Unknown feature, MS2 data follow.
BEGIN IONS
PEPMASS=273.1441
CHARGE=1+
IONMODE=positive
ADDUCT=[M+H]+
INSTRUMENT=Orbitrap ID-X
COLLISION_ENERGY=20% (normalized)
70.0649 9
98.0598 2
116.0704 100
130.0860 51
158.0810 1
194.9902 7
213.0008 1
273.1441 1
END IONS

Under [M+H]+, neutral M equals 273.1441 - 1.0073 = 272.1368 Da.
Exam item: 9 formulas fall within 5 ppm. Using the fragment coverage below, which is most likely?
C10H22F2N2O2S -0.7 ppm, 94%
C12H20N2O5 -1.5 ppm, 95%
C8H16F4N6 -1.6 ppm, 5%
C13H21FN2OS +3.5 ppm, 6%
We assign C12H20N2O5, which fits the MS/MS peaks best (-1.5 ppm; RDBE = 4).
Proposed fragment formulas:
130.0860 C6H12NO2+, loss of C6H9NO3
116.0704 C5H10NO2+, loss of C7H11NO3
70.0649 C4H8N+, loss of C8H13NO5; pyrrolinium (proline/pyrrolidine immonium)
Structural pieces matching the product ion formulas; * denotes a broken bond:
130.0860 *C(NC(=O)OC)C(C)C
116.0704 *N1CCCC1C(=O)O
The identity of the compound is COC(=O)NC(C(=O)N1CCCC1C(=O)O)C(C)C, formula C12H20N2O5.
